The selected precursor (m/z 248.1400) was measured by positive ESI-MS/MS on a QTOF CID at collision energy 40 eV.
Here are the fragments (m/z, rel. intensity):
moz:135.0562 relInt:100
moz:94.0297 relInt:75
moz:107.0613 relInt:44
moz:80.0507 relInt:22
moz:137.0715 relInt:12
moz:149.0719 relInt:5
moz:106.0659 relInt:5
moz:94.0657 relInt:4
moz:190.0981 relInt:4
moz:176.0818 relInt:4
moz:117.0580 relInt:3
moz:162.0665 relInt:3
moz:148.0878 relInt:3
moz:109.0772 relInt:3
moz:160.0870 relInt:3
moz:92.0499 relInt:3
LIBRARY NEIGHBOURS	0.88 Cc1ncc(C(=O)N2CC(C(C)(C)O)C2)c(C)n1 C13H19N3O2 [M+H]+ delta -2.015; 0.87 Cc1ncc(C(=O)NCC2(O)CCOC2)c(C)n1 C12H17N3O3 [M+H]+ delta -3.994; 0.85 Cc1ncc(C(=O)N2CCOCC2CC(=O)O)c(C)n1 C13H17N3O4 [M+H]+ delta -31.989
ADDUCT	[M+H]+
NEUTRAL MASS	247.1321
CANDIDATE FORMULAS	C10H18FN3O3 (-2.0 ppm), C13H17N3O2 (+2.6 ppm), C12H22ClNO2 (-4.8 ppm); 6 CHNOPSFCl formulas within 10 ppm
FORMULA	C13H17N3O2
FRAGMENTS	137.0715 C7H9N2O+; 135.0562 C7H7N2O+; 107.0613 C6H7N2+; 94.0297 C5H4NO+; 80.0507 C5H6N+
GROUPS	amide, pyrimidine
NAME	N-cyclopropyl-2,4-dimethyl-N-(oxetan-3-yl)pyrimidine-5-carboxamide
SMILES	Cc1ncc(C(=O)N(C2CC2)C2COC2)c(C)n1
